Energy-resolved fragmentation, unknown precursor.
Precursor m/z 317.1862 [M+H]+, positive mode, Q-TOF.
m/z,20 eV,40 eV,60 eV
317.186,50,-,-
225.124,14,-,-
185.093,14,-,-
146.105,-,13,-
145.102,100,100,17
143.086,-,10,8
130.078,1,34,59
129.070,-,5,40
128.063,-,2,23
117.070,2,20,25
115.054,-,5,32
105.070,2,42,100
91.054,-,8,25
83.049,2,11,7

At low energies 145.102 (C11H13+) dominates the spectrum; 105.070 (C8H9+) does so at high energies.
FRAGMENTS: 225.124 C11H17N2O3+; 185.093 C8H13N2O3+; 145.102 C11H13+; 143.086 C11H11+; 130.078 C10H10+; 129.070 C10H9+; 128.063 C10H8+; 117.070 C9H9+
FORMULA: C18H24N2O3
SMILES: Cc1ccc(C2CCCN2C(=O)C(=O)NCC2CCOC2)cc1
